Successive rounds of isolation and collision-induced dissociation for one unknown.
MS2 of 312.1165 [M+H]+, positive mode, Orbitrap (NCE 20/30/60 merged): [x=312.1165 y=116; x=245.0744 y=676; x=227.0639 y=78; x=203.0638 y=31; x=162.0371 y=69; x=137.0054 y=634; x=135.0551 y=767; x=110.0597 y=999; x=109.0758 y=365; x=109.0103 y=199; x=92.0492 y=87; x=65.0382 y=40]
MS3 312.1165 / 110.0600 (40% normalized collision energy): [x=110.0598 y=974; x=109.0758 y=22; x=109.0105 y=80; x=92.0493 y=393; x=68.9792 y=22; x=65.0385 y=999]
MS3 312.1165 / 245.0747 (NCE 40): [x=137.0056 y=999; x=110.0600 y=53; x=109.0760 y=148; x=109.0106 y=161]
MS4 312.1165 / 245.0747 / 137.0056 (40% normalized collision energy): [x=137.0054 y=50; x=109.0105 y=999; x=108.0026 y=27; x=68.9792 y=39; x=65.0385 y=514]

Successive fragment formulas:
C17H18N3OS+, minus C4H5N gives C13H13N2OS+, minus C6H8N2 gives C7H5OS+
Neutral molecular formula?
C17H17N3OS
Identify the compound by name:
EiM08-39258
Candidate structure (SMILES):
c1cccnc1CNC(=O)CC(c1ccsc1)n1cccc1
